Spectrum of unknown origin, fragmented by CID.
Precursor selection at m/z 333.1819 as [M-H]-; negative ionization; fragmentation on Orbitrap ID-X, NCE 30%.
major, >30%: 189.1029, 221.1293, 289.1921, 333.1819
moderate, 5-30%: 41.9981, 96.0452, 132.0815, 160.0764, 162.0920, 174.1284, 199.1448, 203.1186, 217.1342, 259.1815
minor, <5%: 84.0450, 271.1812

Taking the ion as [M-H]-, the neutral mass is 333.1819 + 1.0073 = 334.1892 Da.
Of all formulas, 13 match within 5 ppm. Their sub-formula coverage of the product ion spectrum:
C18H26N2O4 -0.2 ppm, 100%
C11H26N8O2S -2.3 ppm, 62%
C12H27N6O3P +2.8 ppm, 58%
C15H27FN2O5 -3.7 ppm, 29%
C11H23FN8O3 +4.4 ppm, 62%
Under C18H26N2O4, m/z 259.1815 reads as C16H23N2O-; under C11H26N8O2S it has no valid formula.
Most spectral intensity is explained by C18H26N2O4; it sits at -0.2 ppm with RDBE 7.
Proposed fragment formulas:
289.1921 C17H25N2O2-, loss of carbon dioxide (CO2)
221.1293 C12H17N2O2-, loss of C6H8O2
189.1029 C11H13N2O-, loss of C7H12O3
162.0920 C10H12NO-, loss of C8H13NO3
160.0764 C10H10NO-, loss of C8H15NO3
Q: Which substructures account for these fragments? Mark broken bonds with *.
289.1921 *c1ccc(CNC(=O)C(C)N2CCOC(C(C)C)C2)cc1
162.0920 *c1ccc(CNC(=O)C(*)C)cc1
160.0764 *c1ccc(CNC(=O)C(*)C)cc1
Structure: CC(C)C1CN(C(C)C(=O)NCc2ccc(C(=O)O)cc2)CCO1 (C18H26N2O4).
